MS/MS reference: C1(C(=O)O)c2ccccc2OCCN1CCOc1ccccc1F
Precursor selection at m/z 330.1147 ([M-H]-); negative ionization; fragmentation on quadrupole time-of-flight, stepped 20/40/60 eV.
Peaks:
111.0255 100
197.0618 9
266.1189 5
238.0878 4
91.0203 3
